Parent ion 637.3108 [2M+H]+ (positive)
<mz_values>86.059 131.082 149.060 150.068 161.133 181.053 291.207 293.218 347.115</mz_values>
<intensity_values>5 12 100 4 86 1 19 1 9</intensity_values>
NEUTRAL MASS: 318.1514
FORMULA: C16H22N4OS
FRAGMENTS: 150.068 C7H8N3O+; 86.059 C4H8NO+
GROUPS: amide; pyrazole; thiazole
SMILES: c1nn(CCC(=O)NC(C)c2nc3c(s2)CCCC3)cc1C
INSTRUMENT: Bruker timsTOF Pro 2
COLLISION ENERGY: 40 eV
CCS: 261.0
